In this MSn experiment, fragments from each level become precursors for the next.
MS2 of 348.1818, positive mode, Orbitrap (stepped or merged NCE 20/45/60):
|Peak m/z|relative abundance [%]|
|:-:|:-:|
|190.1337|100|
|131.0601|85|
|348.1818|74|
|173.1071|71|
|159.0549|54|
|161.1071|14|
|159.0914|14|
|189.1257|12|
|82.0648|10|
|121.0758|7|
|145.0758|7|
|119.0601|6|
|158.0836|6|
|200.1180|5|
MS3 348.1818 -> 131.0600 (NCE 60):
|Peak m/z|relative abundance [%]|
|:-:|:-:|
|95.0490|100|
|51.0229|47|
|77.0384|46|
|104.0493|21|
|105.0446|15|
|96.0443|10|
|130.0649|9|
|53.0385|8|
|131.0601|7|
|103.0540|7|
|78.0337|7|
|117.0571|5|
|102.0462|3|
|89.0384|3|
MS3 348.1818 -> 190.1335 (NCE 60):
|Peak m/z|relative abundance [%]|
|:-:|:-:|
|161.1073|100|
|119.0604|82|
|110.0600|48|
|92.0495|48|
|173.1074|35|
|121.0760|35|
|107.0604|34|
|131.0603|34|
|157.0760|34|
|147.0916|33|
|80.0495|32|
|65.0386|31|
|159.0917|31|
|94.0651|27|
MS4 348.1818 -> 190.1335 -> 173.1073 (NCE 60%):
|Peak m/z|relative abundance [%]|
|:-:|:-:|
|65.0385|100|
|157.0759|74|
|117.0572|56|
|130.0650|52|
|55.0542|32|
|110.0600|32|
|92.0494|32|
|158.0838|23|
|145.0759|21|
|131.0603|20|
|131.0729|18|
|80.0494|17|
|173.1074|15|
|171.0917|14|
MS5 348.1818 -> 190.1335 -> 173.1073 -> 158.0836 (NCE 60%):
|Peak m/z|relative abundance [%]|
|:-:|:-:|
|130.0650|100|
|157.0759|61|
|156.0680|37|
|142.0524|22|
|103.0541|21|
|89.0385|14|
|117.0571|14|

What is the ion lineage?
C20H22N5O+ -(C12H15N3O)-> C8H7N2+
C20H22N5O+ -(C9H6N2O)-> C11H16N3+ -(H3N)-> C11H13N2+ -(CH3)-> C10H10N2+
Which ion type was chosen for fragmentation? [M+H]+
Give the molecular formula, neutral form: C20H21N5O
Structure, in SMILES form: O=C(Cc1[nH]nc2ccccc12)N1Cc2ncccc2N2CCCC2C1
